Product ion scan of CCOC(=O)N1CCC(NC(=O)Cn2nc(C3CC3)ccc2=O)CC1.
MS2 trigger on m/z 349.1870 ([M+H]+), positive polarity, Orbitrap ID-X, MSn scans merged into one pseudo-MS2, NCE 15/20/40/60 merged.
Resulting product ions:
149.071;1.000 "C8H9N2O+"
177.066;0.539 "C9H9N2O2+"
121.052;0.255 "C7H7NO+"
93.057;0.189 "C6H7N+"
65.038;0.106 "C5H5+"
92.049;0.085 "C6H6N+"
94.065;0.065 "C6H8N+"
349.188;0.065 "C17H25N4O4+"
